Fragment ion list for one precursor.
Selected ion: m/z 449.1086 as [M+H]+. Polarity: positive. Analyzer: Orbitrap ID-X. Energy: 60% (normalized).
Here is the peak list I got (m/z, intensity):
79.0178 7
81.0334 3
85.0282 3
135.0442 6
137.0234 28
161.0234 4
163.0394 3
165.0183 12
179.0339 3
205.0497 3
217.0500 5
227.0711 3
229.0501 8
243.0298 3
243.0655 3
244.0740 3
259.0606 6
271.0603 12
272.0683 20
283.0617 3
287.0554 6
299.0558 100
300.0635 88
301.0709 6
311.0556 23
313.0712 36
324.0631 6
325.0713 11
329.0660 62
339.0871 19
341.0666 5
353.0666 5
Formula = C21H20O11
Smiles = O=c1cc(-c2ccc(O)c(O)c2)oc2c(C3OC(CO)C(O)C(O)C3O)c(O)cc(O)c12
Name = Orientin
